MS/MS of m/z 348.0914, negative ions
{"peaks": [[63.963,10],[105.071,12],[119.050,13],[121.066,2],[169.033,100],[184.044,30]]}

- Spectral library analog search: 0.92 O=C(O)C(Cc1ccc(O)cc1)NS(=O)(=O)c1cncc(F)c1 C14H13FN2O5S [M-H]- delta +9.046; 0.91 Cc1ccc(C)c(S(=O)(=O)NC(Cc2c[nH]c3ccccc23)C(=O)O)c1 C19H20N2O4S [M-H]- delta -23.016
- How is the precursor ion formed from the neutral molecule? [M-H]-
- Neutral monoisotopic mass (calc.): 349.0984
- Molecular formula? C17H19NO5S
- Which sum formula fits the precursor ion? C17H18NO5S-
- What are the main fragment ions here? 184.044 C8H10NO2S-, 169.033 C8H9O2S-, 119.050 C8H7O-
- Best-matching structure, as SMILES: CCc1ccccc1S(=O)(=O)NC(Cc1ccc(O)cc1)C(=O)O
- Which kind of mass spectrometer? Bruker timsTOF Pro 2
- Energy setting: 40 eV
- CCS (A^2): 180.7
